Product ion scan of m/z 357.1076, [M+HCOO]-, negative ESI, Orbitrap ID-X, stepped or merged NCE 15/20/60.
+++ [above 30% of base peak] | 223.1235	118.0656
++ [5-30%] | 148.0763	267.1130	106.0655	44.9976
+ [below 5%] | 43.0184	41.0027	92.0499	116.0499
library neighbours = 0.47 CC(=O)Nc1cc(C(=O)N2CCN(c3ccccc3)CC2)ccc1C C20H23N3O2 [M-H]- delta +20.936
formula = C17H16N2O4
fragments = 267.1130 C16H15N2O2-, 223.1235 C15H15N2-, 148.0763 C9H10NO-, 118.0656 C8H8N-, 106.0655 C7H8N-, 44.9976 CHO2-, 43.0184 C2H3O-, 41.0027 C2HO-
smiles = O=C(Nc1ccccc1)OCC1CN(c2ccccc2)C(=O)O1
name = (2-oxo-3-phenyl-1,3-oxazolidin-5-yl)methyl phenylcarbamate
